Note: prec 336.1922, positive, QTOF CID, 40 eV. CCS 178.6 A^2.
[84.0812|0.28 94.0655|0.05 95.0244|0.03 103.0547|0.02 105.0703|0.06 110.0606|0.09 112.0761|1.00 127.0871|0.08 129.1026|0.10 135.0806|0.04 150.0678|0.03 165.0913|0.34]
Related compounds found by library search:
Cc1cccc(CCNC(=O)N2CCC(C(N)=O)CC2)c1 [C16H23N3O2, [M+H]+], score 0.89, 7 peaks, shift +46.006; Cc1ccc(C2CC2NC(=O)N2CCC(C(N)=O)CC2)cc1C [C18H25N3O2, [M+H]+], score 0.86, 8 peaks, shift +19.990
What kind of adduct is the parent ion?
[M+H]+
Which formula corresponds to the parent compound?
C17H25N3O4
What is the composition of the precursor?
C17H26N3O4+
Output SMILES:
COc1ccc(CCNC(=O)N2CCC(C(N)=O)CC2)c(OC)c1
